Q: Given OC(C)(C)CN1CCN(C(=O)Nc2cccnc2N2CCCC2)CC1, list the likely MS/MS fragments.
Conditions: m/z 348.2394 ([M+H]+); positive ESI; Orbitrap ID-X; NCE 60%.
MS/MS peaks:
"mass/charge","norm. int. [%]","assignment"
"55.054","7","C4H7+"
"56.049","3","C3H6N+"
"112.112","3","C7H14N+"
"120.055","12","C6H6N3+"
"136.050","28","C6H6N3O+"
"141.138","8","C8H17N2+"
"148.050","100","C7H6N3O+"
"188.082","17","C10H10N3O+"
"190.097","70","C10H12N3O+"
